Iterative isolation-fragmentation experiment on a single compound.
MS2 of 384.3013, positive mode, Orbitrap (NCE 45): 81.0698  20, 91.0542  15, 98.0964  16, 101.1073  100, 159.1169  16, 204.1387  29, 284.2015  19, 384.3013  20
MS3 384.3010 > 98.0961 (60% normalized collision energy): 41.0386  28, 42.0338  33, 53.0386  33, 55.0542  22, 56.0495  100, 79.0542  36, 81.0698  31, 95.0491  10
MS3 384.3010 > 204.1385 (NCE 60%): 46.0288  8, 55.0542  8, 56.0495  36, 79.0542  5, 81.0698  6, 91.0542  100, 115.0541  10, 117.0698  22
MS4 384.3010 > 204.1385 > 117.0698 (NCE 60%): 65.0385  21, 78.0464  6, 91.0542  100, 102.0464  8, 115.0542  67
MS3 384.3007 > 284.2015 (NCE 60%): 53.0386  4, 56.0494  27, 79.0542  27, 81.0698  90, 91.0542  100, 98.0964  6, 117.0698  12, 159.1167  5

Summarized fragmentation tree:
C24H38N3O+ -(C18H26N2O)-> C6H12N+
C24H38N3O+ -(C11H20N2)-> C13H18NO+ -(C4H9NO)-> C9H9+
C24H38N3O+ -(C5H12N2)-> C19H26NO+
{"adduct": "[M+H]+", "formula": "C24H37N3O", "smiles": "CN1CCN(C2CCC(NC(=O)C3CCC(c4ccccc4)CC3)CC2)CC1"}
